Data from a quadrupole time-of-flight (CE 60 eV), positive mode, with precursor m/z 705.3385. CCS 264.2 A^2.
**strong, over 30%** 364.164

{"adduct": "[2M+Na]+", "neutral_mass": "341.1739", "formula": "C19H23N3O3"}
